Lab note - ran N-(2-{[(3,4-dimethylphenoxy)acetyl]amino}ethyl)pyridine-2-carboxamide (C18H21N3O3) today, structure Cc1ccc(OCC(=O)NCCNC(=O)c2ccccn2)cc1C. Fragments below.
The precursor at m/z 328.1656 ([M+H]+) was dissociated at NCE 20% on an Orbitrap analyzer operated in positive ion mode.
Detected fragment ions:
30-100% | 148.087 149.071 206.118 310.155 328.165
5-30% | 160.087 178.098 205.134
